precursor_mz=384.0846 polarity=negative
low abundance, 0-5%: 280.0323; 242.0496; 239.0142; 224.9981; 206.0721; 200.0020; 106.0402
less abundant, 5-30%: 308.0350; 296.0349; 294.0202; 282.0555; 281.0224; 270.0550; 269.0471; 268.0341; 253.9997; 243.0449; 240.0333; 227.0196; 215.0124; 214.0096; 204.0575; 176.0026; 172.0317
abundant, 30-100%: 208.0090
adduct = [M-H]-
candidate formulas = C16H15ClF3N5O (+0.4 ppm), C16H17F2N3O4S (+2.8 ppm), C19H14ClF2N5 (+3.4 ppm); 149 CHNOPSFCl formulas within 10 ppm
formula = C16H15ClF3N5O
fragments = 282.0555 C14H9ClN5-; 281.0224 C14H6ClN4O-; 270.0550 C13H9ClN5-; 176.0026 C8H3ClN3-; 106.0402 C5H4N3-
name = N-[4-chloro-1-(2,2,2-trifluoroethyl)-1H-1,3-benzodiazol-2-yl]-1-ethyl-3-methyl-1H-pyrazole-5-carboxamide
smiles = CCn1nc(C)cc1C(=O)Nc1nc2c(Cl)cccc2n1CC(F)(F)F
instrument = Bruker timsTOF Pro 2
collision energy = 60 eV
ccs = 186.2
